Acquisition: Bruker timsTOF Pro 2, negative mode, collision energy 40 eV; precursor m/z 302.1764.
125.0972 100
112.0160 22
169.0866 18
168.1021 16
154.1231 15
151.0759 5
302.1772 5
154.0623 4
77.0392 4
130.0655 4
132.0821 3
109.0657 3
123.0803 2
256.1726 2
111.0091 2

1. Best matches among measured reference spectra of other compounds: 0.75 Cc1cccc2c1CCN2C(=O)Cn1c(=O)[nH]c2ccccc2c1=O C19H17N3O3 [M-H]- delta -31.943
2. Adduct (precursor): [M-H]-
3. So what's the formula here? C18H25NO3
4. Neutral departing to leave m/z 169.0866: C9H11N
5. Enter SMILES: c1(C2CCN2C(=O)C(C)(CC(=O)O)CC(C)C)ccccc1
